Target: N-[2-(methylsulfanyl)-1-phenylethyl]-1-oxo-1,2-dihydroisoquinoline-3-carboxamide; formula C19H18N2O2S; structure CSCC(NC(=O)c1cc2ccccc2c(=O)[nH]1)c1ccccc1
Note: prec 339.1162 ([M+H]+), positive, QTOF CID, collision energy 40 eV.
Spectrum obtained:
# mz	Rel. Int.	label
77.0398	3	C6H5+
91.0537	5	C7H7+
103.0551	33	C8H7+
104.0618	32	C8H8+
105.0697	35	C8H9+
135.0258	13	C8H7S+
136.0345	76	C8H8S+
138.0336	4
139.0210	5
144.0481	5
151.0585	100	C9H11S+
172.0392	5	C10H6NO2+
